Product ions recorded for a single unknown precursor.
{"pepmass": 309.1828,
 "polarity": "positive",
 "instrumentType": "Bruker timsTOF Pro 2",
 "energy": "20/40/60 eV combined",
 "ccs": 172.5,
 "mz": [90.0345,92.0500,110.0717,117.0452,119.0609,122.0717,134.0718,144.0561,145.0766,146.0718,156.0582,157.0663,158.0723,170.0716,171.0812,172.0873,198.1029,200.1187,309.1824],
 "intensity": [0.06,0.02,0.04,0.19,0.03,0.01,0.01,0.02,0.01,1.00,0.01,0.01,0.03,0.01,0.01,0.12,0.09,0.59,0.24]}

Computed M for [M+H]+: 309.1828 - 1.0073 = 308.1755
Against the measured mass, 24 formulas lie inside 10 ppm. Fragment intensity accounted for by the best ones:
C14H21FN6O -1.8 ppm, 95%
C17H20N6 +1.9 ppm, 98%
C16H24F4O -2.6 ppm, 38%
C16H25ClN4 -4.1 ppm, 62%
C14H24N6S -9.1 ppm, 94%
Fragment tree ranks C17H20N6 first (+1.9 ppm, RDBE 11).
Top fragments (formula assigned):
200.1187 C12H14N3+, loss of C5H7N3
198.1029 C12H12N3+, loss of C5H9N3
172.0873 C10H10N3+, loss of C7H11N3
146.0718 C8H8N3+, loss of C9H13N3
119.0609 C7H7N2+, loss of C10H14N4
117.0452 C7H5N2+, loss of C10H16N4
110.0717 C5H8N3+, loss of C12H13N3
90.0345 C6H4N+, loss of C11H17N5
Fragment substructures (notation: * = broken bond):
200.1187 *C1CCN(c2ccc(C)c(C#N)n2)CC1
198.1029 *C1CCN(c2ccc(C)c(C#N)n2)CC1
119.0609 *c1ccc(C)c(C#N)n1
117.0452 *c1ccc(C)c(C#N)n1
Best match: N1(c2ccc(C)c(C#N)n2)CCC(N(C)c2cccnn2)CC1 [C17H20N6]
